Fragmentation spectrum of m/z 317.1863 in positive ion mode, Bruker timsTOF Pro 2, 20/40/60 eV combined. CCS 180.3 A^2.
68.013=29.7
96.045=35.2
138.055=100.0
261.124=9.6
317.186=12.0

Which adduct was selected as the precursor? [M+H]+
Which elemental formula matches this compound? C18H24N2O3
Fragmentation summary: 261.124 C14H17N2O3+; 138.055 C7H8NO2+; 96.045 C5H6NO+
Structure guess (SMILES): CCc1noc(C)c1C(=O)Nc1cc(C(C)(C)C)ccc1OC
